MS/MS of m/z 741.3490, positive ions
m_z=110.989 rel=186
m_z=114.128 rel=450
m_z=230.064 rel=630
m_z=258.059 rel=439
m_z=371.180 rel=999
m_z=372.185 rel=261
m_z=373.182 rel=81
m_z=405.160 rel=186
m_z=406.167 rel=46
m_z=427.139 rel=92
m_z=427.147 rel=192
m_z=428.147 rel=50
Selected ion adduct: [2M+H]+
Neutral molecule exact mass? 370.1715
Determine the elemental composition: C21H26N2O2S
What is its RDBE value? 10
Candidate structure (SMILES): O=C(NC(Cc1ccccc1)C(=O)NCC1CCCCC1)c1cccs1
Name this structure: (2S)-N-(cyclohexylmethyl)-3-phenyl-2-[(thiophen-2-yl)formamido]propanamide
Instrument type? Bruker timsTOF Pro 2
Which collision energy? stepped 20/40/60 eV
CCS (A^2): 271.2
